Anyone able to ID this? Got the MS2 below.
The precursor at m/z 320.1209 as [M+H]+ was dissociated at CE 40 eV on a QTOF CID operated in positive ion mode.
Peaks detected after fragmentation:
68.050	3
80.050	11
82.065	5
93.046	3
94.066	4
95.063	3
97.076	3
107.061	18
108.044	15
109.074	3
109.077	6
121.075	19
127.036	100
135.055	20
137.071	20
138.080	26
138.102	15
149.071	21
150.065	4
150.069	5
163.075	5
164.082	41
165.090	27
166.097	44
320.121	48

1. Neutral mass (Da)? 319.1132
2. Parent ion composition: C16H16F2N3O2+
3. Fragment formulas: 166.097 C8H12N3O+; 149.071 C8H9N2O+; 127.036 C7H5F2+
4. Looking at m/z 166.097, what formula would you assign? C8H12N3O+
5. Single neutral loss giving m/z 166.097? C8H4F2O
6. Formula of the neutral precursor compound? C16H15F2N3O2
7. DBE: 10
8. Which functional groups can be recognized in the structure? amide; benzene ring; aryl fluoride
9. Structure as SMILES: n1(C)nc2c(cc1=O)CN(C(=O)Cc1cccc(F)c1F)CC2
